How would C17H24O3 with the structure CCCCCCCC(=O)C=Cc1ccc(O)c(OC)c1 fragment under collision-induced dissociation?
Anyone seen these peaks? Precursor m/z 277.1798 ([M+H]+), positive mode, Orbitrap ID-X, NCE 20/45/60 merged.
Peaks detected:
mass: 277.181, 57.070, 137.060, 143.049, 115.054, 161.060, 157.065, 55.054, 175.076, 129.070, 91.054, 41.039
Relative: 100, 28, 20, 15, 12, 8, 7, 7, 7, 6, 6, 6
assignment: C17H25O3+, C4H9+, C8H9O2+, C10H7O+, C9H7+, C10H9O2+, C11H9O+, C4H7+, C11H11O2+, C10H9+, C7H7+, C3H5+
